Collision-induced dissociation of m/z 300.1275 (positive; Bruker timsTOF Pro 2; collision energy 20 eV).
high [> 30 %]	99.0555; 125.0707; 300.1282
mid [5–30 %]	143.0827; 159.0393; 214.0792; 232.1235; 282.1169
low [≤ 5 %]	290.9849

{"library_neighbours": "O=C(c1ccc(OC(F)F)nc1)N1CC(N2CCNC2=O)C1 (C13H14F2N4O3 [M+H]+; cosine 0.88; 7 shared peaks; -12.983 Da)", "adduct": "[M+H]+", "candidate_formulas": "C14H19ClFN3O (+0.5 ppm), C12H15F2N5O2 (+2.8 ppm), C11H25NO4S2 (-7.6 ppm), C7H13F4N9 (-9.3 ppm); 27 CHNOPSFCl formulas within 10 ppm", "formula": "C12H15F2N5O2", "fragments": "282.1169 C12H14F2N5O+, 214.0792 C9H10F2N3O+, 125.0707 C6H9N2O+, 99.0555 C4H7N2O+", "smiles": "Cc1cc(C(=O)N2CC(N3CCNC3=O)C2)nn1C(F)F"}
